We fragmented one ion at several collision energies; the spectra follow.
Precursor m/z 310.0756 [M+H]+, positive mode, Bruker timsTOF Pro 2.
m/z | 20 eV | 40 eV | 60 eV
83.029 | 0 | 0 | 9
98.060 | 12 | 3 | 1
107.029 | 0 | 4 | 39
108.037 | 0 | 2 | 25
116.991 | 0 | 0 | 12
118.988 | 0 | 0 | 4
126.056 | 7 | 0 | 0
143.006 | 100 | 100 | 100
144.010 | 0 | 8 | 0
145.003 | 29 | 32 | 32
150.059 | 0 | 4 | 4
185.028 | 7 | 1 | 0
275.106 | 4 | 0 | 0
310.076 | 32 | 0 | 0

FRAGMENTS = 143.006 C7H5ClF+, 108.037 C7H5F+, 107.029 C7H4F+, 98.060 C5H8NO+
FORMULA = C14H13ClFN3O2
SMILES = CC1(c2nc(Cc3ccc(F)cc3Cl)no2)CCNC1=O
NAME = 3-{3-[(2-chloro-4-fluorophenyl)methyl]-1,2,4-oxadiazol-5-yl}-3-methylpyrrolidin-2-one
